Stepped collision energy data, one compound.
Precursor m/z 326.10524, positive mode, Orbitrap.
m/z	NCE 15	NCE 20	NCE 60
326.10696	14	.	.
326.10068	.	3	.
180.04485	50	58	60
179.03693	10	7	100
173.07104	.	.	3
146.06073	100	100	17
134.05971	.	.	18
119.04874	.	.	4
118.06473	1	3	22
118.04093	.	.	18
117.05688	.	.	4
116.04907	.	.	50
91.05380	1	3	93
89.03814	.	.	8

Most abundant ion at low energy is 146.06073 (C9H8NO+); at high energy it is 179.03693 (C9H8ClN2+).
Adduct	[M+H]+
Fragments	179.03693 C9H8ClN2+, 146.06073 C9H8NO+, 134.05971 C8H8NO+, 118.06473 C8H8N+, 116.04907 C8H6N+, 91.05380 C7H7+
Formula	C18H16ClN3O
Smiles	COc1ccccc1C(C#N)N1CCC(c2ccc(Cl)cc2)=N1
Name	[3-(4-chlorophenyl)-4,5-dihydro-1H-pyrazol-1-yl](2-methoxyphenyl)acetonitrile
